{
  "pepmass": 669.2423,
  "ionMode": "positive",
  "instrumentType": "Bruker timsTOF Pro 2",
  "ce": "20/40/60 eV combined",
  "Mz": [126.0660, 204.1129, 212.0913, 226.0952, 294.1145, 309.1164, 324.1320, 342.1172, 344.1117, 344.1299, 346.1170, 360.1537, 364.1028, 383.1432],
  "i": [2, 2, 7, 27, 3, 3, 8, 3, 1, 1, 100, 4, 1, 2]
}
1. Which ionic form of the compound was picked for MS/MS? [2M+Na]+
2. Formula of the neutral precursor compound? C18H17N3O3
3. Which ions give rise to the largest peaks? 346.1170 C18H17N3NaO3+, 226.0952 C11H13N3NaO+
4. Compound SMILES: CNC(=O)Cn1ccc2ccc(NC(=O)c3ccccc3O)cc21
